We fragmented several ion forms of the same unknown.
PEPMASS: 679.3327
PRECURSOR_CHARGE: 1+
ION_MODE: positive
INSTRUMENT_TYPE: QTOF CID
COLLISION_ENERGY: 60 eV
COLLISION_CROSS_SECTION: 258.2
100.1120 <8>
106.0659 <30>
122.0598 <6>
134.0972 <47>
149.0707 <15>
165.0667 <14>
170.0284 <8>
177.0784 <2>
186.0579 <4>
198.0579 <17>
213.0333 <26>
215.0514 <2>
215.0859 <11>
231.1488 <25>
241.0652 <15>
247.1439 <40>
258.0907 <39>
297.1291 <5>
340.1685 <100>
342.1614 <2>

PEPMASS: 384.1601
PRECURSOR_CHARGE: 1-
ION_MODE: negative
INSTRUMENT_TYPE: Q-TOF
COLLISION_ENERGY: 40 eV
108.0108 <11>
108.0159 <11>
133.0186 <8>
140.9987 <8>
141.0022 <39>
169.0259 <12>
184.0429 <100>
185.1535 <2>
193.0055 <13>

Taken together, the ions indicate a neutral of 339.1627 from 679.3327 as [2M+H]+; 339.1619 from 384.1601 as [M+HCOO]-.
formula: C16H25N3O3S
fragments: from the [2M+H]+ precursor, 340.1685 C16H26N3O3S+, 258.0907 C10H16N3O3S+, 231.1488 C14H19N2O+, 198.0579 C9H12NO2S+, 106.0659 C7H8N+
smiles: CN(C)S(=O)(=O)c1ccc(CNC(=O)NC2CCCCC2)cc1
